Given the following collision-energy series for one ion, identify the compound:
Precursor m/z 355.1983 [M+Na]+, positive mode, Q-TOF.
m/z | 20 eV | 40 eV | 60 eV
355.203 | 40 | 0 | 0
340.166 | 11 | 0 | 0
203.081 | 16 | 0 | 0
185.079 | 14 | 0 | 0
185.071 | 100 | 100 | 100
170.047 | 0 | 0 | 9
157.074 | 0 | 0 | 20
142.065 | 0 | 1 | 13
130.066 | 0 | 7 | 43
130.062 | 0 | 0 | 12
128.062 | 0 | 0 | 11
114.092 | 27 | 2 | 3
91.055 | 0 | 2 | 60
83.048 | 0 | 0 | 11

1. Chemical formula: C19H28N2O3
2. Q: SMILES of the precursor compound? CC1OCCCC1C(=O)N(C)Cc1ccccc1N1CCOCC1
3. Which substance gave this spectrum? N,2-dimethyl-N-{[2-(morpholin-4-yl)phenyl]methyl}oxane-3-carboxamide
